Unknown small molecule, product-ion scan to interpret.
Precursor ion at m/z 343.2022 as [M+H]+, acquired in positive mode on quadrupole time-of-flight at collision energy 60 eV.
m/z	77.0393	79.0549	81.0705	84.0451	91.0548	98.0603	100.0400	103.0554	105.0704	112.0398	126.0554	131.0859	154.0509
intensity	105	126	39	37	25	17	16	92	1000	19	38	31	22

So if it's [M+H]+, the molecule itself is 343.2022 - 1.0073 = 342.1949 Da.
38 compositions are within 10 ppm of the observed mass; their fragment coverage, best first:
C17H27FN2O4 -1.6 ppm, 100%
C20H26N2O3 +1.7 ppm, 100%
C14H27N6O2P +4.7 ppm, 100%
C17H30N2O3S -8.2 ppm, 100%
C15H27ClN6O +4.2 ppm, 99%
Result: C20H26N2O3 (+1.7 ppm, RDBE 9). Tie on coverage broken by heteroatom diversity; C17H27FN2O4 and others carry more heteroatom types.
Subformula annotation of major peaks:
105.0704 C8H9+, loss of C12H18N2O3
103.0554 C8H7+, loss of C12H20N2O3
81.0705 C6H9+, loss of C14H18N2O3
79.0549 C6H7+, loss of C14H20N2O3
77.0393 C6H5+, loss of C14H22N2O3; phenyl
Each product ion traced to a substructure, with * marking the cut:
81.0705 *CC1(*)CCCC1
77.0393 *c1cccc(*)c1
Confirmed: Cc1cccc(C2(CNC(=O)CCN3C(=O)CCC3=O)CCCC2)c1 (C20H26N2O3).
